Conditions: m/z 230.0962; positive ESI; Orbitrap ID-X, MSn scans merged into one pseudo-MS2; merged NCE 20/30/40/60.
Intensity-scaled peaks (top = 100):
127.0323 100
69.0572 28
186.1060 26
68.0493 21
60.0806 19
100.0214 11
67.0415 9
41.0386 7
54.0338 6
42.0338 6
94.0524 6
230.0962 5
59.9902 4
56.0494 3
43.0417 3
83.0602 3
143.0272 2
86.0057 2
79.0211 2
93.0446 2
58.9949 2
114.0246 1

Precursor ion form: [M]+
State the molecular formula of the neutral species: C9H16N3O2S+
Structure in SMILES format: C[N+](C)(C)C(Cc1c[nH]c(=S)[nH]1)C(=O)O
Annotated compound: trimethyl-[(2S)-1-oxidanyl-1-oxidanylidene-3-(2-sulfanylidene-1,3-dihydroimidazol-4-yl)propan-2-yl]azanium
Organisms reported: Caenorhabditis elegans
